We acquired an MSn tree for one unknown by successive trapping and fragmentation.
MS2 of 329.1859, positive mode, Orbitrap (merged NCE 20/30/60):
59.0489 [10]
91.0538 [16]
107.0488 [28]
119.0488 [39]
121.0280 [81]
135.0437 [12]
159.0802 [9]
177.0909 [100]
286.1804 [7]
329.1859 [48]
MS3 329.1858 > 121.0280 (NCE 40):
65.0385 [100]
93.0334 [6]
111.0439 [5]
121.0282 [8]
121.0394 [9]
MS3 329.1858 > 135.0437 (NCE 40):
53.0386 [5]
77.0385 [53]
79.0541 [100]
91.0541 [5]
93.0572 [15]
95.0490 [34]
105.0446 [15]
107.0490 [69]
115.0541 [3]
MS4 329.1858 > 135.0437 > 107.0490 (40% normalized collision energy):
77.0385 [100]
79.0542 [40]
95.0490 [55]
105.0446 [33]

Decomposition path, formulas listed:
C19H25N2O3+ -(C12H20N2O)-> C7H5O2+
C19H25N2O3+ -(C11H18N2O)-> C8H7O2+ -(CO)-> C7H7O+
{"adduct": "[M+H]+", "formula": "C19H24N2O3", "name": "2-butoxy-N-(5-methyl-4,5,6,7-tetrahydro-2,1-benzoxazol-3-yl)benzamide", "smiles": "CCCCOc1ccccc1C(=O)Nc1onc2c1CC(C)CC2"}
